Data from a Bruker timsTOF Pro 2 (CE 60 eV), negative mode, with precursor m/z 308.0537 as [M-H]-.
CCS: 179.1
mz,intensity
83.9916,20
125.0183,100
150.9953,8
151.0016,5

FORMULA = C13H15N3O2S2
SMILES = Cc1ccc(CNC(=O)Nc2nc3c(s2)COCC3)s1
